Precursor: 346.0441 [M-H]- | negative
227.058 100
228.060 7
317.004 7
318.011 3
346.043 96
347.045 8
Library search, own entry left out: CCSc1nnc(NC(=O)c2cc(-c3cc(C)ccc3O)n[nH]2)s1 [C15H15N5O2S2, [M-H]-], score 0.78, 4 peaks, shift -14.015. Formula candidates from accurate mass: C14H13N5O2S2 (+0.9 ppm), C10H13N5O7S (-6.3 ppm), C10H15F2NO8S (+7.9 ppm), C12H12F2N3O5P (+9.0 ppm); 112 CHNOPSFCl formulas within 10 ppm. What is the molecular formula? C14H13N5O2S2. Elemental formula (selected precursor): C14H12N5O2S2-. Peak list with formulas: 317.004 C12H7N5O2S2-. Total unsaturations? 11. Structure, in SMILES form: CCSc1nnc(NC(=O)c2cc(-c3ccccc3O)n[nH]2)s1. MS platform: Bruker timsTOF Pro 2. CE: 20 eV. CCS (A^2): 181.3.
